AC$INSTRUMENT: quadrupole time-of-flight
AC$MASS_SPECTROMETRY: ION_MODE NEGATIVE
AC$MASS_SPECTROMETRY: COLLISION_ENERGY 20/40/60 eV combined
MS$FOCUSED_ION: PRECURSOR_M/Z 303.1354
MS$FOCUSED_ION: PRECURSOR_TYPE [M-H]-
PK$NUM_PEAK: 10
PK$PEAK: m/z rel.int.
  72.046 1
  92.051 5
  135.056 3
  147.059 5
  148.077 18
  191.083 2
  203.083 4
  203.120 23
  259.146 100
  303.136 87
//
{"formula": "C16H20N2O4", "smiles": "CCC(=O)Nc1cccc(C(=O)N2CC(C)C(C(=O)O)C2)c1", "name": "rac-(3R,4R)-4-methyl-1-(3-propanamidobenzoyl)pyrrolidine-3-carboxylic acid"}
